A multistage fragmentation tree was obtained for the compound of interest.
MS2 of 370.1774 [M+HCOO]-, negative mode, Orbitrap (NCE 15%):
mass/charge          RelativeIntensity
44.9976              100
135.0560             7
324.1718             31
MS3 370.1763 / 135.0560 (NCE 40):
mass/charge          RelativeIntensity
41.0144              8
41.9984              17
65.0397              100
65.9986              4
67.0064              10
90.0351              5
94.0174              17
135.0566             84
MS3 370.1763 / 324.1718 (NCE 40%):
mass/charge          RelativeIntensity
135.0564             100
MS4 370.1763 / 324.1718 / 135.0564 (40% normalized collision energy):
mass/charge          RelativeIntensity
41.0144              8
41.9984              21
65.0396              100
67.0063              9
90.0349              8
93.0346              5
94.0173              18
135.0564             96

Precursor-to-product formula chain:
C20H24N3O4-, minus C13H17NO3 gives C7H7N2O-
C20H24N3O4-, minus CH2O2 gives C19H22N3O2-, minus C12H15NO gives C7H7N2O-
1. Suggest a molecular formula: C19H23N3O2
2. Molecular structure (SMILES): CCC(C(=O)NCCn1cnc(C2CC2)cc1=O)c1ccccc1
